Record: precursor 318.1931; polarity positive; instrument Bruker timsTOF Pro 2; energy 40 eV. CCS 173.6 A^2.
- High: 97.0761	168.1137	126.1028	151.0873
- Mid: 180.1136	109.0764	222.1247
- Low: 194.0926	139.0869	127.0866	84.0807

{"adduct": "[M+H]+", "formula": "C16H23N5O2", "groups": "amide, piperidine, pyrazole", "smiles": "Cc1cc(C)n(CCC(=O)N2CCCC(c3noc(C)n3)C2)n1"}
